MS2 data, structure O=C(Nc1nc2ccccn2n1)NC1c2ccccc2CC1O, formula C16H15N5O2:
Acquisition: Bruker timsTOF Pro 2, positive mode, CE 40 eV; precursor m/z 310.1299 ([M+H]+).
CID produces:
strong (>30%): 161.047 135.067 133.065
medium (5-30%): 105.070 178.073 115.055 91.055
weak (<5%): 79.054 103.055 77.038
